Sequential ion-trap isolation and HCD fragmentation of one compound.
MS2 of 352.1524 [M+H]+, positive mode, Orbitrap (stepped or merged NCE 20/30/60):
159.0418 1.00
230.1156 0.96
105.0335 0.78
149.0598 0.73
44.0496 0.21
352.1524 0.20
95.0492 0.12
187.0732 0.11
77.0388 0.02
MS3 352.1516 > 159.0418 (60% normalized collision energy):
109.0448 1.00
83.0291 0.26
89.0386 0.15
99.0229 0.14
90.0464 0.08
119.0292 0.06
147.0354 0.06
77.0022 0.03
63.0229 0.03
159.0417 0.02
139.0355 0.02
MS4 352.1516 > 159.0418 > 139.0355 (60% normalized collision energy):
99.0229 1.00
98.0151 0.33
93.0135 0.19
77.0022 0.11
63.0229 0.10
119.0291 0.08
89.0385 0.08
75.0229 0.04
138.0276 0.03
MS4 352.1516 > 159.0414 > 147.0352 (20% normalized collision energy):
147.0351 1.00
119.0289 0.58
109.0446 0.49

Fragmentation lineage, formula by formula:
C19H21F3NO2+ -(C11H15NO2)-> C8H6F3+ -(FH)-> C8H5F2+
1. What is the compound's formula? C19H20F3NO2
2. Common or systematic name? benfluorex
3. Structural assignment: CC(Cc1cccc(C(F)(F)F)c1)NCCOC(=O)c1ccccc1
